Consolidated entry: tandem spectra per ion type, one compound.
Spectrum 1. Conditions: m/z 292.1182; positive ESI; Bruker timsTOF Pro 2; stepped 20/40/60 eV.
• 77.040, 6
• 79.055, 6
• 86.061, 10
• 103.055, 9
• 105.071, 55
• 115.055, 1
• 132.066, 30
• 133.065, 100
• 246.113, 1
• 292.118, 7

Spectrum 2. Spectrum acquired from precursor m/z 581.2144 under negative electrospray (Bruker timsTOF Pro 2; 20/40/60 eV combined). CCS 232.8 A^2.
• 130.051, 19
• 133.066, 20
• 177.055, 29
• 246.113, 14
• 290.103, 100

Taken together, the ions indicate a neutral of 291.1109 from 292.1182 as [M+H]+; 291.1108 from 581.2144 as [2M-H]-.
{"formula": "C15H17NO5", "fragments": "from the [M+H]+ precursor, 133.065 C9H9O+, 132.066 C5H10NO3+, 105.071 C8H9+, 103.055 C8H7+, 86.061 C4H8NO+", "smiles": "O=C(O)C1COCCN1C(=O)C1CCOc2ccccc21"}
